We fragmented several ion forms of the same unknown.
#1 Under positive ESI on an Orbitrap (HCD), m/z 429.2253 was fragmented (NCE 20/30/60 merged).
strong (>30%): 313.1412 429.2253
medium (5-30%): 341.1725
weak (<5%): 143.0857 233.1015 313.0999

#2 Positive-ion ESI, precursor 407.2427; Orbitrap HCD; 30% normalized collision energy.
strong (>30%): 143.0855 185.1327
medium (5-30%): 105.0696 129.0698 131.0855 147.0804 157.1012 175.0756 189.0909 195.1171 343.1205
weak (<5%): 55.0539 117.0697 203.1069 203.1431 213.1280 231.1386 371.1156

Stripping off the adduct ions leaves 406.2361 from 429.2253 as [M+Na]+, 406.2354 from 407.2427 as [M+H]+.
formula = C23H34O6
fragments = from the [M+Na]+ precursor, 341.1725 C19H26NaO4+, 313.1412 C17H22NaO4+, 143.0857 C11H11+
class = Lipids and lipid-like molecules > Prenol lipids > Terpene lactones
smiles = C=C1C(=O)OC2CC(C)=C(C(C)CCCOC(C)=O)C(OC(=O)CC(C)CC)C12
